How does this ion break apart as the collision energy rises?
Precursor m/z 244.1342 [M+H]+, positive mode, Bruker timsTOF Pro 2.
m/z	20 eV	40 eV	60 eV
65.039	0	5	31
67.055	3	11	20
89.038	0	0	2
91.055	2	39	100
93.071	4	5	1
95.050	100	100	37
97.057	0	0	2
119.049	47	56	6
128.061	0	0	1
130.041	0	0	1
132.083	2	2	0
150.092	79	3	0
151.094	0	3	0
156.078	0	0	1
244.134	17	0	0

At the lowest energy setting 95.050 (C6H7O+) is the base peak; at the highest, 91.055 (C7H7+) is.
Question: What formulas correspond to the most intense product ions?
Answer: 150.092 C9H12NO+; 119.049 C8H7O+; 95.050 C6H7O+; 91.055 C7H7+; 67.055 C5H7+; 65.039 C5H5+
Question: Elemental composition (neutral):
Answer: C15H17NO2
Question: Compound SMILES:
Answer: Cc1ccc(C(=O)N(C)C(C)c2ccco2)cc1
Question: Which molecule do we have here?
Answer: N-[1-(furan-2-yl)ethyl]-N,4-dimethylbenzamide
